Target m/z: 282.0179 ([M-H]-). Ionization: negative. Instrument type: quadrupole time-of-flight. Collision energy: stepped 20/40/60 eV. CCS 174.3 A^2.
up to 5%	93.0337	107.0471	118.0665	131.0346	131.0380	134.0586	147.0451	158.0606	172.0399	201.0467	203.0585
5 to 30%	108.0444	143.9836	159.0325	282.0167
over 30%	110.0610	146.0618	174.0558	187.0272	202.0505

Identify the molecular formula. C12H10ClNO5
Assigned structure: Cc1oc(CNC(=O)c2ccc(Cl)o2)cc1C(=O)O
